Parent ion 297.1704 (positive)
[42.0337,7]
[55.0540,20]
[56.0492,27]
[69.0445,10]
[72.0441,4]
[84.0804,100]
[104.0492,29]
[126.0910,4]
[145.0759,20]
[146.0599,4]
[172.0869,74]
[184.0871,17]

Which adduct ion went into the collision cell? [M+H]+. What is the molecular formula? C17H20N4O. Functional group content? amide; benzene ring; piperidine; pyrimidine. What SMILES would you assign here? CC(=O)N1CCC(Nc2cc(-c3ccccc3)ncn2)CC1. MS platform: Orbitrap ID-X. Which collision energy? NCE 60.
